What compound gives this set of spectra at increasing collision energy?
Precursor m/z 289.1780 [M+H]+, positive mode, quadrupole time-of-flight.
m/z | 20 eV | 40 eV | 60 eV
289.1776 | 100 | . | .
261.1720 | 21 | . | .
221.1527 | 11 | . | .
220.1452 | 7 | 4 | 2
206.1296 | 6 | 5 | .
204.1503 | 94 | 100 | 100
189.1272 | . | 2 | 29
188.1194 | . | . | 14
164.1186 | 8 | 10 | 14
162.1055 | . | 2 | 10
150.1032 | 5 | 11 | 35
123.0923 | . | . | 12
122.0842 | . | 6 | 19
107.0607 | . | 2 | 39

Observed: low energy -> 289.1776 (C14H21N6O+) base peak; high energy -> 204.1503 (C12H18N3+) base peak.
Question: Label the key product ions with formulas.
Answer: 204.1503 C12H18N3+, 188.1194 C11H14N3+, 164.1186 C9H14N3+, 150.1032 C8H12N3+, 123.0923 C7H11N2+, 122.0842 C7H10N2+, 107.0607 C6H7N2+
Question: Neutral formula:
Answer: C14H20N6O
Question: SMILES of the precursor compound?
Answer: c1(N2CCC(O)(Cn3ccnn3)C2)cc(CC)nc(C)n1
